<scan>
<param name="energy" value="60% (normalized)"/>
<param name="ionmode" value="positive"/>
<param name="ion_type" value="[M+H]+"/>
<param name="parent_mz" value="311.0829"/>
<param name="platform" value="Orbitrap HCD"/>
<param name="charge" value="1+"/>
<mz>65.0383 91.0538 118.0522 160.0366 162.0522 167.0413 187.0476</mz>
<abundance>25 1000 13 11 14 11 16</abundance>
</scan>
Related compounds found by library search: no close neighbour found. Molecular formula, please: C15H13F3N2S. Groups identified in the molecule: aniline nitrogen, benzene ring, trifluoromethyl. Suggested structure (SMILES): FC(F)(F)c1cccc(NC(=S)NCc2ccccc2)c1.
